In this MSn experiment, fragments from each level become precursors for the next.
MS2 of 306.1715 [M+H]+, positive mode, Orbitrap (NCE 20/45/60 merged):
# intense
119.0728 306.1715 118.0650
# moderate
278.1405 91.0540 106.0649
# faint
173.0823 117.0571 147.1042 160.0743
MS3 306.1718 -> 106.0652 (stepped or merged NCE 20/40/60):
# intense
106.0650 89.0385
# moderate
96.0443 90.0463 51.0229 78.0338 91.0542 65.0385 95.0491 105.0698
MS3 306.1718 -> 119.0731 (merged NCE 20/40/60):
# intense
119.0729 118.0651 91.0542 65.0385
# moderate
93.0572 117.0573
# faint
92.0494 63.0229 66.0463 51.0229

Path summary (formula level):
C18H20N5+ -(C11H12N4)-> C7H8N+
C18H20N5+ -(C10H11N4)-> C8H9N+
{"formula": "C18H19N5", "smiles": "c1cc(NCc2ccc(C3CCC3)nc2)cc(-c2ncn[nH]2)c1"}
